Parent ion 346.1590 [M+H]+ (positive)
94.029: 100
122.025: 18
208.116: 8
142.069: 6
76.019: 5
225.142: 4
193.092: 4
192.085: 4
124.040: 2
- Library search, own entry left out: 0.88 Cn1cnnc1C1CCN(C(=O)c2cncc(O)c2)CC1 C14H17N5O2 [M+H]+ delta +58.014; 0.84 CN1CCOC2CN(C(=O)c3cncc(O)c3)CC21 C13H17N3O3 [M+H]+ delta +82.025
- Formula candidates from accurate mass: C18H23N3O2S (+1.8 ppm), C9H24ClN7O5 (-3.0 ppm), C10H27N5O4S2 (+3.7 ppm), C14H23N3O7 (-5.4 ppm); 57 CHNOPSFCl formulas within 10 ppm
- Which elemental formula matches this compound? C18H23N3O2S
- Annotate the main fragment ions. 208.116 C12H18NS+, 142.069 C7H12NS+, 122.025 C6H4NO2+, 94.029 C5H4NO+, 76.019 C5H2N+
- Annotated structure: CC(C)(C)c1csc(C2CCN(C(=O)c3cncc(O)c3)CC2)n1
- Which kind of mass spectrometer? Bruker timsTOF Pro 2
- Which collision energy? 60 eV
- Collision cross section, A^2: 181.7
